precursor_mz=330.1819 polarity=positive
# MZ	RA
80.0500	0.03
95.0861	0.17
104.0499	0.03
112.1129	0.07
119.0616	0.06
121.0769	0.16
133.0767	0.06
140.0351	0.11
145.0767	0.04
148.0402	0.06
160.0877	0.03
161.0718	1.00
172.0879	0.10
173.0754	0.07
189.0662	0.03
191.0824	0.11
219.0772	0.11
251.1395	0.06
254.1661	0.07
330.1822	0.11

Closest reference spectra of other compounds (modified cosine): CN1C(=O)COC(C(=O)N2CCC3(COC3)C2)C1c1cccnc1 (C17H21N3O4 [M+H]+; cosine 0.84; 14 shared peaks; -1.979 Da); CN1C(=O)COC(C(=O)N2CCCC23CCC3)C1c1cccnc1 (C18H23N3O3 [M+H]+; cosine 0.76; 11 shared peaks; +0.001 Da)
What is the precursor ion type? [M+H]+
Neutral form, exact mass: 329.1739
Determine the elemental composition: C18H23N3O3
SMILES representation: CN1C(=O)COC(C(=O)N2CC3(CCCC3)C2)C1c1cccnc1
Instrument: Bruker timsTOF Pro 2
Collision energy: 40 eV
Collision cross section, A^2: 188.2
